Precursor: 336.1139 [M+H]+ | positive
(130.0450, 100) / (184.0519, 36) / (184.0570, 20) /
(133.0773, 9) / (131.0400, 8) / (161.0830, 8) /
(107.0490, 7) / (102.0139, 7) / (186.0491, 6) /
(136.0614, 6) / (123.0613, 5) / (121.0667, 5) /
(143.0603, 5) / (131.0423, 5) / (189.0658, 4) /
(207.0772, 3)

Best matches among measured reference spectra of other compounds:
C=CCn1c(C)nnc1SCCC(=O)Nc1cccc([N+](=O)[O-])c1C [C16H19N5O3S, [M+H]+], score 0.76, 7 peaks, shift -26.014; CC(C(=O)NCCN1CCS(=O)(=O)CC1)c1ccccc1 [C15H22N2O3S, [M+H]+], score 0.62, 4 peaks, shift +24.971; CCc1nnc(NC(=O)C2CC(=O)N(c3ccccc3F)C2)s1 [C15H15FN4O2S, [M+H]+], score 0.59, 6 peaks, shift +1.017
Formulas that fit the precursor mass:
C10H16F2N7O2P (-1.5 ppm), C14H17N5O3S (+4.2 ppm), C11H18F5N3OS (-7.3 ppm), C10H21Cl2F2N5O (-7.5 ppm); 71 CHNOPSFCl formulas within 10 ppm
Which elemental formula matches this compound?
C14H17N5O3S
functional_groups:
amide; nitro; thioether; benzene ring
Please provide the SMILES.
CCn1cnnc1SCCC(=O)Nc1cccc([N+](=O)[O-])c1C
MS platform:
Bruker timsTOF Pro 2
CE:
20/40/60 eV combined
CCS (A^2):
178.1
